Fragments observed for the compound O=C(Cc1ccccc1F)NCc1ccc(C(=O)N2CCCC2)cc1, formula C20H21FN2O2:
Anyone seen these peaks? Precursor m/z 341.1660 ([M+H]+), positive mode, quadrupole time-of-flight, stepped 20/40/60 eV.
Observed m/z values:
#m/z (Th),Abundance,Ion
70.066,3,C4H8N+
89.039,3,C7H5+
90.046,7,C7H6+
91.055,38,C7H7+
105.034,3,C7H5O+
106.066,2,C7H8N+
109.045,9,C7H6F+
118.042,8,C8H6O+
118.066,5,C8H8N+
120.080,2,C8H10N+
128.062,2,
132.082,3,
134.060,2,C8H8NO+
159.105,4,C11H13N+
160.076,2,C10H10NO+
160.113,47,C11H14N+
176.108,4,
188.108,45,
270.093,7,C16H13FNO2+
341.167,100,C20H22FN2O2+
CCS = 187.4
